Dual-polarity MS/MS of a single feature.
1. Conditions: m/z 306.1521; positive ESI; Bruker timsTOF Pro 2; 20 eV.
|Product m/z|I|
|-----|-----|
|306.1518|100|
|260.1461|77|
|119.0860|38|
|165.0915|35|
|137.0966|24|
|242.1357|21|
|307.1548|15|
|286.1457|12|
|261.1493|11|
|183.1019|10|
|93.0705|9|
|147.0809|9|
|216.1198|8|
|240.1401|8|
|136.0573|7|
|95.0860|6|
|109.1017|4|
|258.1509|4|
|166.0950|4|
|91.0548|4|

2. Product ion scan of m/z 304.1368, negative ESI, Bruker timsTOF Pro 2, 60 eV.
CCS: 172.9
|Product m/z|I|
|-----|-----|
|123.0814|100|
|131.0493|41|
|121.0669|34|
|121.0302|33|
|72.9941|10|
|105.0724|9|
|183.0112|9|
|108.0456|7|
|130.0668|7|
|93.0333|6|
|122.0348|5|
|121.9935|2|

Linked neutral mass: 305.1448 from 306.1521 as [M+H]+, 305.1441 from 304.1368 as [M-H]-
Formula: C14H21F2NO4
Fragments: from the [M+H]+ precursor, 260.1461 C13H20F2NO2+, 242.1357 C13H18F2NO+, 165.0915 C10H13O2+, 137.0966 C9H13O+, 119.0860 C9H11+
Smiles: CCC(F)(F)C(=O)N1CCC(C2CCC(C(=O)O)O2)CC1
Name: (2R,5S)-5-[1-(2,2-difluorobutanoyl)piperidin-4-yl]oxolane-2-carboxylic acid
